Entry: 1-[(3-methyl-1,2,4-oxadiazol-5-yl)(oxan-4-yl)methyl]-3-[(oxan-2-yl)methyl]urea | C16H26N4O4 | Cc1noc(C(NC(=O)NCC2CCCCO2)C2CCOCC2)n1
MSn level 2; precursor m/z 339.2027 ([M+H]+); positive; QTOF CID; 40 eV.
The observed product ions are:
79.055:8[C6H7+] 81.071:10[C6H9+] 96.082:5[C6H10N+] 97.066:98[C6H9O+] 99.081:2[C6H11O+] 114.092:100[C6H12NO+] 116.108:16[C6H14NO+] 151.087:3[C8H11N2O+]
CCS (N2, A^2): 182.7
